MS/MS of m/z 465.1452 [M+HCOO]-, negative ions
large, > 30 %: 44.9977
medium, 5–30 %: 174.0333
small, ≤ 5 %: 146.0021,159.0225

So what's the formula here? C19H24N4O5S. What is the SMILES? CCn1cnc(S(=O)(=O)N2CCC(C(=O)NCc3ccc4c(c3)OCO4)CC2)c1. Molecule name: N-[(2H-1,3-BENZODIOXOL-5-YL)METHYL]-1-[(1-ETHYL-1H-IMIDAZOL-4-YL)SULFONYL]PIPERIDINE-4-CARBOXAMIDE. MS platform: Orbitrap ID-X. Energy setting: NCE 60%.
